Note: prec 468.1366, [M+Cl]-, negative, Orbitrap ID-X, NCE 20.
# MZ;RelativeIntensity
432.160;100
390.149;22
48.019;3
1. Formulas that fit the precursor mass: C21H27N3O5S (+0.1 ppm), C13H31N5O7S2 (+1.6 ppm), C17H31F3NO4PS (+2.0 ppm), C19H32NO6PS (-3.7 ppm), C21H30ClF2NO2S (+4.2 ppm); 78 CHNOPSFCl formulas within 5 ppm
2. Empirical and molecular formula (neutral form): C21H27N3O5S
3. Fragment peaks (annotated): 432.160 C21H26N3O5S-, 390.149 C19H24N3O4S-
4. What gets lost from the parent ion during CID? ClH (hydrogen chloride) to 432.160
5. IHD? 10
6. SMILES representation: S(=O)(=O)(NCCC1=CCCCC1)c1cc(-c2c(C)noc2NC(C)=O)ccc1OC
7. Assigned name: N-[4-(3-{[2-(CYCLOHEX-1-EN-1-YL)ETHYL]SULFAMOYL}-4-METHOXYPHENYL)-3-METHYL-1,2-OXAZOL-5-YL]ACETAMIDE
